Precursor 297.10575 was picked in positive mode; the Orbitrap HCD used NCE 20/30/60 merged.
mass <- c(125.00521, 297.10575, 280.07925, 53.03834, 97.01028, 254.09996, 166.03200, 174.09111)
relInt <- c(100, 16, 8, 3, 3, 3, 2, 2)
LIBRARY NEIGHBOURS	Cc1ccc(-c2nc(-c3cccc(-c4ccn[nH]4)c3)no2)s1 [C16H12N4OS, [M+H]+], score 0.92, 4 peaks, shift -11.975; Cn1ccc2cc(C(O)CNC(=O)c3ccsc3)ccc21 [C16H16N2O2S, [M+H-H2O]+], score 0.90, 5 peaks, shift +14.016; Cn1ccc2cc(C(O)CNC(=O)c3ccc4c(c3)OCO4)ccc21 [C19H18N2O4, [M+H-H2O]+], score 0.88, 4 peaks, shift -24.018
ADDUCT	[M+H-H2O]+
CANDIDATE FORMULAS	C11H17F3N2O5 (+0.3 ppm), C17H18N2O2S (+0.4 ppm), C9H20ClFN6OS (-0.5 ppm), C14H19FN2O3S (-3.2 ppm), C14H16F6O (-4.8 ppm); 26 CHNOPSFCl formulas within 5 ppm
FORMULA	C17H18N2O2S
FRAGMENTS	280.07925 C17H14NOS+, 125.00521 C6H5OS+
SMILES	C(NC(=O)c1cc(C)cs1)C(O)c1cn(C)c2ccccc12
